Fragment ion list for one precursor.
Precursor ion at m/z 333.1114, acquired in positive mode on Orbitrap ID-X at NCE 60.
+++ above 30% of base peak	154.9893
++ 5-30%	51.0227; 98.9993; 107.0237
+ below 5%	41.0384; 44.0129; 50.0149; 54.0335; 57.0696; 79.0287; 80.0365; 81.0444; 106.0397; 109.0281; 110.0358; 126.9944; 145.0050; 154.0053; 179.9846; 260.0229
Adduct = [M+H]+
Formula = C16H17ClN4O2
Smiles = CC(C)CNC(=O)c1ccc(NC(=O)c2ccnnc2)cc1Cl
